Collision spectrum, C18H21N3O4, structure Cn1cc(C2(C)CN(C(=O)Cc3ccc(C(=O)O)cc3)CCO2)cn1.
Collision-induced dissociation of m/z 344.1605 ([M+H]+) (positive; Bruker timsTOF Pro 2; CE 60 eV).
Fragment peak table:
major (> 30 %): 135.044 [C8H7O2+] / 109.040 [C5H5N2O+] / 107.049 [C7H7O+] / 100.076 [C5H10NO+]
moderate (5–30 %): 145.029 [C9H5O2+] / 139.087 [C7H11N2O+] / 96.068 [C5H8N2+] / 95.061 [C5H7N2+] / 83.062 [C4H7N2+] / 82.065 [C5H8N+] / 80.049 [C5H6N+] / 77.039 [C6H5+]
